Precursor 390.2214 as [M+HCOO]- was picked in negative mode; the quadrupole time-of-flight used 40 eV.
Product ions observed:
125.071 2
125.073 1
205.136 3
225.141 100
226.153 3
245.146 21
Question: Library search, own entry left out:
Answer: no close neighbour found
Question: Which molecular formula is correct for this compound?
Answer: C17H29F2N3O2
Question: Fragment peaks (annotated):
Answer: 225.141 C12H18FN2O-
Question: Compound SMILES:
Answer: CC(C)(C)NC(=O)N1CCC(NC(=O)C2CCC(F)(F)CC2)CC1
